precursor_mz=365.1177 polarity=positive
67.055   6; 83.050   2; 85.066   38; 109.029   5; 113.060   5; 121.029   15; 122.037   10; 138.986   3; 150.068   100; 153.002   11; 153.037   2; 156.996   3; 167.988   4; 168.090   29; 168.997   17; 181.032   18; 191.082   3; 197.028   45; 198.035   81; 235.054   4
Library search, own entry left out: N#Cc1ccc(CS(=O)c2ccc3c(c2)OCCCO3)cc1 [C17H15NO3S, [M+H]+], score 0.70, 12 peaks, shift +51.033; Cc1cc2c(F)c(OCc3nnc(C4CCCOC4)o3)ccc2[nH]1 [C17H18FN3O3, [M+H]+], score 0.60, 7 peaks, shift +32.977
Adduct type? [M+H]+
Neutral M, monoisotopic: 364.1093
Composition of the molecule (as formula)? C17H20N2O5S
Fragment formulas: 197.028 C9H9O3S+, 181.032 C9H9O2S+, 168.090 C8H12N2O2+, 150.068 C9H10O2+, 85.066 C5H9O+
Loss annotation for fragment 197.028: C8H12N2O2
Molecular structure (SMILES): O=S(Cc1noc(C2CCOCC2)n1)c1ccc2c(c1)OCCCO2
Instrument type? Bruker timsTOF Pro 2
CE: 40 eV
Collision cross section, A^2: 182.9
